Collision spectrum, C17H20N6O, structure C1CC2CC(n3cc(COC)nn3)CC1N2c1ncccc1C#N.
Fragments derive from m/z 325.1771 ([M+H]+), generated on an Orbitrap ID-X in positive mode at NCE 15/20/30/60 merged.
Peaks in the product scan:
Major (>30%): 212.118,67.054
Moderate (5-30%): 325.177,265.145,158.071,156.056,132.056,120.055,95.049,93.070,91.054
Minor (<5%): 170.071,105.044,65.038
